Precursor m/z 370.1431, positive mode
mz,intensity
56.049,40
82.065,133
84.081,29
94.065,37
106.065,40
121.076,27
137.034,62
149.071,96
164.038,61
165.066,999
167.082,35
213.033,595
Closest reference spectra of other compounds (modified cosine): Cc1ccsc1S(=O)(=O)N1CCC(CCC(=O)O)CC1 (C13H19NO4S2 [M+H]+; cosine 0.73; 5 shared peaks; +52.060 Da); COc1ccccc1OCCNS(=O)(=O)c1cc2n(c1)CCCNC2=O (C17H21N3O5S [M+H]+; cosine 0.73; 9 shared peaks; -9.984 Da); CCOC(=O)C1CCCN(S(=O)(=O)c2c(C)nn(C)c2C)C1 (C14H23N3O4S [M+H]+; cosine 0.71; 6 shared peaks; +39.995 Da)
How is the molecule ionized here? [M+H]+
Candidate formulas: C16H23N3O5S (0.0 ppm), C11H22Cl2FN9 (-0.3 ppm), C17H24FN3OS2 (+3.6 ppm), C14H28NO6PS (-4.5 ppm); 45 CHNOPSFCl formulas within 5 ppm
Predicted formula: C16H23N3O5S
Which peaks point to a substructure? 84.081 = tetrahydropyridinium (piperidine type)
Known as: ETHYL 1-({1-OXO-1H,2H,3H,4H,5H-PYRROLO[1,2-A][1,4]DIAZEPIN-8-YL}SULFONYL)PIPERIDINE-4-CARBOXYLATE
Proposed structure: CCOC(=O)C1CCN(S(=O)(=O)c2cc3n(c2)CCCNC3=O)CC1
Which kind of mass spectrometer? Orbitrap ID-X
Which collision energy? NCE 60%
